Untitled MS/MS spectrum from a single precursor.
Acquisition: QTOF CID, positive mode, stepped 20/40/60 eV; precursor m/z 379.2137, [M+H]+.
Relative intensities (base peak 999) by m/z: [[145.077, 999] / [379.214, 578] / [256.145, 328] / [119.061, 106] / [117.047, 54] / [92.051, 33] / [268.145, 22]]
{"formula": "C22H26N4O2", "groups": "amide; methoxy; tertiary amine; benzene ring; pyridine; piperidine; imidazole", "smiles": "COc1ccccc1NC(=O)C1CCN(Cc2cn3c(C)cccc3n2)CC1"}
